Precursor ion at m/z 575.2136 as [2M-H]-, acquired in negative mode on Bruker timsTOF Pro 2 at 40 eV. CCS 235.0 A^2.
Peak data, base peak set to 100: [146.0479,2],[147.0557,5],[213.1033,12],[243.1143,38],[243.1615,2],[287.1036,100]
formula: C15H16N2O4
smiles: Cc1cccc2nc(N3CC4COCC4(C(=O)O)C3)oc12
